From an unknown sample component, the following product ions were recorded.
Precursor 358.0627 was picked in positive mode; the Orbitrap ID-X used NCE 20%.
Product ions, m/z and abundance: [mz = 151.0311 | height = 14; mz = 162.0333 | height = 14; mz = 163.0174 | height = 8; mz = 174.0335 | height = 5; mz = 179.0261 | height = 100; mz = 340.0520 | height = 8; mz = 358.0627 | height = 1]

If [M+H]+ is correct, the neutral compound is 358.0627 - 1.0073 = 357.0554 Da.
Formula: C14H16ClN3O4S, +1.2 ppm, RDBE 8 (one of 68 candidates at 5 ppm).
Working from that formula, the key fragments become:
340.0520 C14H15ClN3O3S+, loss of water (H2O)
179.0261 C10H8ClO+, loss of C4H9N3O3S
174.0335 C5H8N3O2S+, loss of C9H9ClO2
162.0333 C4H8N3O2S+, loss of C10H9ClO2
151.0311 C9H8Cl+, loss of C5H9N3O4S
Assigned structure Cn1cnc(S(=O)(=O)NCC(Cc2ccccc2Cl)C(=O)O)c1; molecular formula C14H16ClN3O4S.
